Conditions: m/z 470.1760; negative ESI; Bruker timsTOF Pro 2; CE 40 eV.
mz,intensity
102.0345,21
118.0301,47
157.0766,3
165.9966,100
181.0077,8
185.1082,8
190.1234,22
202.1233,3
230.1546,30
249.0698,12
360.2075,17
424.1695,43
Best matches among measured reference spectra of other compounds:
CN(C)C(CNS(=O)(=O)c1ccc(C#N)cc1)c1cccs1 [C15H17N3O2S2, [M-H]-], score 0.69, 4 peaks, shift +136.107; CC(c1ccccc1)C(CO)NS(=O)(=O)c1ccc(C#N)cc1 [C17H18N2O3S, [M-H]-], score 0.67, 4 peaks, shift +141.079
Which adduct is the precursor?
[M+HCOO]-
Anyone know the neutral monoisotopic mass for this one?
425.1773
Which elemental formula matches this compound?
C23H27N3O3S
Identify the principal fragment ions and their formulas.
424.1695 C23H26N3O3S-; 230.1546 C15H20NO-; 165.9966 C7H4NO2S-
What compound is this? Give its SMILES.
CC(CCc1ccccc1)NC(=O)C1CCN(S(=O)(=O)c2ccc(C#N)cc2)CC1
